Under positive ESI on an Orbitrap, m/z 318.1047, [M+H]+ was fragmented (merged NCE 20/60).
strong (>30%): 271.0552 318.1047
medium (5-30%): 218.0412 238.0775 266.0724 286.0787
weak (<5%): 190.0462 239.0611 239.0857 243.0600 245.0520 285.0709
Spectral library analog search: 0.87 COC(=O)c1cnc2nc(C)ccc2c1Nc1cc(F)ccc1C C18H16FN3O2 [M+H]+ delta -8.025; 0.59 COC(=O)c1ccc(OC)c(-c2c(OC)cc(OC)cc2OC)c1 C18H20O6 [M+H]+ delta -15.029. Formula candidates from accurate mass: C16H13F2N3O2 (-0.5 ppm), C12H25Cl2NO2S (-2.8 ppm), C11H16F5N3S (-3.4 ppm); 30 CHNOPSFCl formulas within 5 ppm. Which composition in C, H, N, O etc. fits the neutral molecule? C16H13F2N3O2. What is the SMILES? COC(=O)c1cc2c(ncn2C)c(F)c1Nc1ccccc1F.
